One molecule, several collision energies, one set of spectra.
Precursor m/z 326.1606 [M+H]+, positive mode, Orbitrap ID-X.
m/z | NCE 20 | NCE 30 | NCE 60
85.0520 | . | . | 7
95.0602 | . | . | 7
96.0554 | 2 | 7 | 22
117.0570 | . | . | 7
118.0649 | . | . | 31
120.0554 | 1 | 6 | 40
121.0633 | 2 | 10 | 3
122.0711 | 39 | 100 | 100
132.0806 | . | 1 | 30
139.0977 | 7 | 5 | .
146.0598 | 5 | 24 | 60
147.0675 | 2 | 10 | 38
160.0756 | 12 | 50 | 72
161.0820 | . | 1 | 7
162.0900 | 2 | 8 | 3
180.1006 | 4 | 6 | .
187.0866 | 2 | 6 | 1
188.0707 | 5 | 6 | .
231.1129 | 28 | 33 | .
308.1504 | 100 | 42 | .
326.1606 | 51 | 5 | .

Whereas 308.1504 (C17H18N5O+) is the most intense fragment under gentle conditions, 122.0711 (C6H8N3+) prevails under harsh ones.
{"formula": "C17H19N5O2", "class": "Indoles and derivatives / N-alkylindoles", "smiles": "c12ccn(C)c1cccc2OCC(=O)NCCNc1ncccn1"}
